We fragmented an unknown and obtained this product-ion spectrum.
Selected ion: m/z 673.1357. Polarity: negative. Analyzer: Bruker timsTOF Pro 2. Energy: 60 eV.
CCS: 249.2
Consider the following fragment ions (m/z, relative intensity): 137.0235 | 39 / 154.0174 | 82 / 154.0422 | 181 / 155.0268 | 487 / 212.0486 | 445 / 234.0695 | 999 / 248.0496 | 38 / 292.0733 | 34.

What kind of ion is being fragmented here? [2M-H]-. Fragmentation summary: 234.0695 C13H13ClNO-; 212.0486 C10H11ClNO2-; 155.0268 C8H8ClO-. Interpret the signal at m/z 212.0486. C10H11ClNO2-. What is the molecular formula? C16H16ClNO5. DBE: 9. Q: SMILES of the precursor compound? Cc1cc(OCC(=O)NCc2ccc(C(=O)O)o2)cc(C)c1Cl.
